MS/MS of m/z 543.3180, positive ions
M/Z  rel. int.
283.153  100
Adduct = [2M+Na]+
Formula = C14H20N4O
Fragments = 283.153 C14H20N4NaO+
Instrument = Bruker timsTOF Pro 2
Collision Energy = 60 eV
Ccs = 237.0
